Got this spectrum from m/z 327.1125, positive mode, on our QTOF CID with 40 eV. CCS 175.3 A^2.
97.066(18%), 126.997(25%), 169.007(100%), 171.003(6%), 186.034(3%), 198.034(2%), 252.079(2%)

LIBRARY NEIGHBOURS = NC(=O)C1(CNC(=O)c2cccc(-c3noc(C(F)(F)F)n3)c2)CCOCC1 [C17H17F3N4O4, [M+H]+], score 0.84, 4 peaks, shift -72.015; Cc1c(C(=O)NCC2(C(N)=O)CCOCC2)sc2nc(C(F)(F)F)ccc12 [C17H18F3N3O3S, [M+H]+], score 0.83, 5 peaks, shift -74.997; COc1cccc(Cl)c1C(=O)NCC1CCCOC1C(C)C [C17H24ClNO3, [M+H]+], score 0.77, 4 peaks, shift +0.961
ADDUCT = [M+H]+
FORMULA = C13H18N4O4S
NAME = N-[(4-carbamoyloxan-4-yl)methyl]-2-acetamido-1,3-thiazole-4-carboxamide
SMILES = CC(=O)Nc1nc(C(=O)NCC2(C(N)=O)CCOCC2)cs1
